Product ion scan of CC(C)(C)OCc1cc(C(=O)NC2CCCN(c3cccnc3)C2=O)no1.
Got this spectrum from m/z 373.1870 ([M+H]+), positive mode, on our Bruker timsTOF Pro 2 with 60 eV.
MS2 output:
mz_values: [147.0925,218.0934,107.0610,105.0457,175.0873,119.0613,96.0454,78.0346,120.0700,132.0691,145.0771,190.0986,121.0406,126.0193,162.1034,79.0423,182.0819,94.0534,95.0611,93.0577]
intensity_values: [1000,236,186,173,170,125,101,99,85,82,80,77,76,61,58,46,34,28,27,23]
